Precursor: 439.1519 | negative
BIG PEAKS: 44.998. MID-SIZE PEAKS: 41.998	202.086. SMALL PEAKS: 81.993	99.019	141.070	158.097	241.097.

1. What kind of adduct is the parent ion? [M+HCOO]-
2. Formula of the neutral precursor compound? C22H22N2O5
3. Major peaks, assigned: 241.097 C14H13N2O2-, 44.998 CHO2-, 41.998 CNO-
4. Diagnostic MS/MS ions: 41.998 = cyanate
5. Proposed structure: O=C(NCC(=O)N1CCC2(CC1)OC(=O)c1ccccc12)OCc1ccccc1
6. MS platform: Orbitrap ID-X
7. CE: NCE 60%
